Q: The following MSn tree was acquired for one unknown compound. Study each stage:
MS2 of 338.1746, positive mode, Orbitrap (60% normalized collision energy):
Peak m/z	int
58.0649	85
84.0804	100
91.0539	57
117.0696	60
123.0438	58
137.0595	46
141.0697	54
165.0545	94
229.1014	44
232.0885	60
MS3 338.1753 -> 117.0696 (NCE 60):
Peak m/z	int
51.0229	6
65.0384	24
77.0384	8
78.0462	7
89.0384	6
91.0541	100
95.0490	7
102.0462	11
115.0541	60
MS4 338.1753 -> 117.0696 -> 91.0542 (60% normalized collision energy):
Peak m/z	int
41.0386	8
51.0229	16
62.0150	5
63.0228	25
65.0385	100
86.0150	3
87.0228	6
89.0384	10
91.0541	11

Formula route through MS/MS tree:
C21H24NO3+ -(C12H15NO3)-> C9H9+ -(C2H2)-> C7H7+
Q: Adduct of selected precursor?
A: [M+H]+
Q: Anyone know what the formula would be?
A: C21H23NO3
Q: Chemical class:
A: Dibenzoxepines
Q: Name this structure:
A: Olopatadine
Q: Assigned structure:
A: CN(C)CCC=C1c2ccccc2COc2ccc(CC(=O)O)cc21
